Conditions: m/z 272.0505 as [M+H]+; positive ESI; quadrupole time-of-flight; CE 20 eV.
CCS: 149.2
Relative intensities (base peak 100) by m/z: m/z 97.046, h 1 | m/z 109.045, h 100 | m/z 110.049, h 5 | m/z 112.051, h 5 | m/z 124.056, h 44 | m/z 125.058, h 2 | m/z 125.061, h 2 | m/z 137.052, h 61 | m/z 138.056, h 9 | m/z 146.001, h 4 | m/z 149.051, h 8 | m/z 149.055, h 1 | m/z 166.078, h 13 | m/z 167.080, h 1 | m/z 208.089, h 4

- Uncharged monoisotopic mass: 271.0427
- Interpreted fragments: 146.001 C3H4N3O2S+, 109.045 C7H6F+
- Which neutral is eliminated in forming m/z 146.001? C7H7FO
- So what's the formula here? C10H10FN3O3S
- Structural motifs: aniline nitrogen, sulfonamide, benzene ring, aryl fluoride
- Report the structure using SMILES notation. Cc1nc(NS(=O)(=O)Cc2cccc(F)c2)no1
